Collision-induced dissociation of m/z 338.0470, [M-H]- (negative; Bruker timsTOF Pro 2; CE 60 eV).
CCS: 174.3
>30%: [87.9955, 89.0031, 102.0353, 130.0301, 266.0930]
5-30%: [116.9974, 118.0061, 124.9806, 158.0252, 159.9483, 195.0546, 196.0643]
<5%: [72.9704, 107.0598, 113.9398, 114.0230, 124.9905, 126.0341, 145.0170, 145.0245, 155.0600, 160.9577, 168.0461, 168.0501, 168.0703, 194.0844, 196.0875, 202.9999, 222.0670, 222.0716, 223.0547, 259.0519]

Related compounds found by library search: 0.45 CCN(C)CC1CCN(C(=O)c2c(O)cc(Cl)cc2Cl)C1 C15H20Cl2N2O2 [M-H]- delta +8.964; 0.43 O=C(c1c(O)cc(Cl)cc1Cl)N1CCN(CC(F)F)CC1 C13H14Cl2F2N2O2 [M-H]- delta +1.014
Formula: C15H15Cl2N3O2
Propose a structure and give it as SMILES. C1CN(C(=O)c2c(O)cc(Cl)cc2Cl)CC1c1cnn(C)c1
Name: 3,5-dichloro-2-[3-(1-methyl-1H-pyrazol-4-yl)pyrrolidine-1-carbonyl]phenol
